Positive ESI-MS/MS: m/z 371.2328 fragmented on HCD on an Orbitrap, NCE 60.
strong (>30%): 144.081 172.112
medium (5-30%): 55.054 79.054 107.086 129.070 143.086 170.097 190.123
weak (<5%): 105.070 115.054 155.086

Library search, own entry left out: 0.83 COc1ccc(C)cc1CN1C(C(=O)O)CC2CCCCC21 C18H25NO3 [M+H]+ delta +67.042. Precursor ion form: [M+H]+. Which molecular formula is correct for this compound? C22H30N2O3. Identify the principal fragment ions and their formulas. 172.112 C12H14N+, 144.081 C10H10N+, 79.054 C6H7+. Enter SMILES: C1CCCC1CCC(=O)NCC(=O)N1CCCC2(C1)OCc1ccccc12.
